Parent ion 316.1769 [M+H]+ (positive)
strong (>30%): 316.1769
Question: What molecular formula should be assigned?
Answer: C16H21N5O2
Question: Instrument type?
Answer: Orbitrap ID-X
Question: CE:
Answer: NCE 20%
